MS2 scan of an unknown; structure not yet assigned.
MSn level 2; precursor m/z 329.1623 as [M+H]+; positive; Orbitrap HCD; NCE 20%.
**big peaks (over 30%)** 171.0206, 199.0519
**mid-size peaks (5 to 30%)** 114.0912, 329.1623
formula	C16H25ClN2O3
smiles	Clc1cc(CNCCN2CCOCC2)cc(OC)c1OCC
